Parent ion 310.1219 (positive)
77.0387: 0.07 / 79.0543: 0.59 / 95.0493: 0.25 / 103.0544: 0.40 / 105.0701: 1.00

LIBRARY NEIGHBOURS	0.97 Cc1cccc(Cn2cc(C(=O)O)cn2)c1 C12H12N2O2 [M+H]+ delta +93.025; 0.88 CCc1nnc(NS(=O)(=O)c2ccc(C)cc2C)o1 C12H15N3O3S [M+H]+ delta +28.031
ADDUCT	[M+H]+
FORMULA	C14H19N3O3S
FRAGMENTS	105.0701 C8H9+; 103.0544 C8H7+; 79.0543 C6H7+
DIAGNOSTIC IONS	77.0387 = phenyl
SMILES	CCc1ccccc1S(=O)(=O)Nc1nnc(C(C)(C)C)o1
INSTRUMENT	Orbitrap ID-X
COLLISION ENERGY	NCE 60
